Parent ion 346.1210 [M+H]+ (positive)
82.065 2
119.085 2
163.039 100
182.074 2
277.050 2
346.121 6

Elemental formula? C17H19N3O3S. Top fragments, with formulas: 163.039 C9H7O3+. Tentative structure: COC(=O)c1ccc(C(=O)N2CCC(c3nnc(C)s3)CC2)cc1. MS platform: Orbitrap ID-X. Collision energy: 30% (normalized).
